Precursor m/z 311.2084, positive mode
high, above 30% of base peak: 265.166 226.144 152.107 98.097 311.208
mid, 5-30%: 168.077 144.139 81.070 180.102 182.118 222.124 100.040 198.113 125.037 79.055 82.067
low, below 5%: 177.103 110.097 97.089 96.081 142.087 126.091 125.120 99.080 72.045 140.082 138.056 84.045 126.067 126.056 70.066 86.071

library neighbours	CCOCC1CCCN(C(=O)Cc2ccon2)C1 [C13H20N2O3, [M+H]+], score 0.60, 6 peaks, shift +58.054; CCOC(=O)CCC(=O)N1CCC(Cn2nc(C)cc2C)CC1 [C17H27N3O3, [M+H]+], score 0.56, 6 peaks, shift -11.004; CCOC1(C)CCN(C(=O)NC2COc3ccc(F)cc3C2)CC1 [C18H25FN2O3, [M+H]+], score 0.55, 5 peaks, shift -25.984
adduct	[M+H]+
formula	C15H26N4O3
fragments	265.166 C13H21N4O2+, 152.107 C9H14NO+, 98.097 C6H12N+
neutral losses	C2H6O (ethanol) to 265.166
smiles	CCOCC1CCCCN1C(=O)CCc1nc(N(C)C)no1
instrument	Bruker timsTOF Pro 2
collision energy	20/40/60 eV combined
ccs	175.1
